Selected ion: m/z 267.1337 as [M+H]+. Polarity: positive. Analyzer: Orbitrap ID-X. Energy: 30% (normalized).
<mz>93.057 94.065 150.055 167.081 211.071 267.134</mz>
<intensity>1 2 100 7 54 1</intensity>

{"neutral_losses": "C4H8 (butene) to 211.071; C5H8O2 (a Boc group, as isobutene + CO2) to 167.081", "formula": "C13H18N2O4", "groups": "carboxylic acid, carbamate, pyridine", "smiles": "CC(C)(C)OC(=O)NC(Cc1ccncc1)C(=O)O"}
